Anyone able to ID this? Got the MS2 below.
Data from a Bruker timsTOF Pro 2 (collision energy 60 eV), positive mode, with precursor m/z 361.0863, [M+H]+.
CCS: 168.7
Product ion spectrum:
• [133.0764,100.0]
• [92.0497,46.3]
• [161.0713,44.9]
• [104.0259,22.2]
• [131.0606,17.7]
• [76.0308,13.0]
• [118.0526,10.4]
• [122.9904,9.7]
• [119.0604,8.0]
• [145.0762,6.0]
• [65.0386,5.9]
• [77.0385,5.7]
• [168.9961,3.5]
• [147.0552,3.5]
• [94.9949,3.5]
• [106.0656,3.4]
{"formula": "C17H16N2O5S", "smiles": "COC(=O)c1cccc(S(=O)(=O)N2CC(=O)N(C)c3ccccc32)c1"}
